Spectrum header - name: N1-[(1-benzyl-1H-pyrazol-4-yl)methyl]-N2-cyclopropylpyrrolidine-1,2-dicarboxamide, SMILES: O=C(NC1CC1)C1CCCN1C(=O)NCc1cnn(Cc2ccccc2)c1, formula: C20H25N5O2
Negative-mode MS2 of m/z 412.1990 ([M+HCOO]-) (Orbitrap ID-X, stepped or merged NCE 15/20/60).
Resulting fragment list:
44.998 529
54.034 29 C3H4N-
125.071 22 C6H9N2O-
151.087 23 C8H11N2O-
153.103 999 C8H13N2O-
366.193 583 C20H24N5O2-
